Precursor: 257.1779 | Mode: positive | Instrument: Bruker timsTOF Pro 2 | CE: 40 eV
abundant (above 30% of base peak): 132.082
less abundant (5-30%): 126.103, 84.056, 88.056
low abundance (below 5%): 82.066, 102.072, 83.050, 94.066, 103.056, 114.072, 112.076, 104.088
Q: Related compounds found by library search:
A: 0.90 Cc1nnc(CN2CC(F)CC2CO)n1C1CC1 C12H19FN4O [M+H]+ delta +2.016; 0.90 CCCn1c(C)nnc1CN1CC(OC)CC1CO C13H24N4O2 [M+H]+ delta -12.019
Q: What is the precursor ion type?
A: [M+H]+
Q: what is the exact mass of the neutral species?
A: 256.1699
Q: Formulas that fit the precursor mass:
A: C14H25ClN2 (0.0 ppm), C9H22F2N4O2 (-1.8 ppm), C12H21FN4O (+2.7 ppm), C15H20N4 (+7.1 ppm); 5 CHNOPSFCl formulas within 10 ppm
Q: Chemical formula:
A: C12H21FN4O
Q: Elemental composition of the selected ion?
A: C12H22FN4O+
Q: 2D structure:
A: CCCn1c(C)nnc1CN1CC(F)CC1CO
